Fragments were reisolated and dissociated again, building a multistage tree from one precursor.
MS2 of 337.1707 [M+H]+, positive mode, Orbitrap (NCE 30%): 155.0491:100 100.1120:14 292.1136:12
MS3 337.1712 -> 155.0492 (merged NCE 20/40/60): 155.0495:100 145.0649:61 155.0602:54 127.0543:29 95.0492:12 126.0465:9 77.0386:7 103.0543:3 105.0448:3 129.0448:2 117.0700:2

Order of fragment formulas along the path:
C21H22FN2O+ -(C10H15FN2)-> C11H7O+
Q: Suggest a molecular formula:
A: C21H21FN2O
Q: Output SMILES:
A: CN(C)C(CNC(=O)c1ccc2ccccc2c1)c1ccc(F)cc1
